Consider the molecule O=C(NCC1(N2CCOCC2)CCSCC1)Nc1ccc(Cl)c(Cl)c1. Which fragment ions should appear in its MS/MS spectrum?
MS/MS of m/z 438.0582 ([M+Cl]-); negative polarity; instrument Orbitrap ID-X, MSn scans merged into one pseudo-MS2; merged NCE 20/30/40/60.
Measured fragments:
major: [159.9721 [C6H4Cl2N-], 402.0807 [C17H22Cl2N3O2S-]]
moderate: [123.9958 [C6H3ClN-], 438.0574]
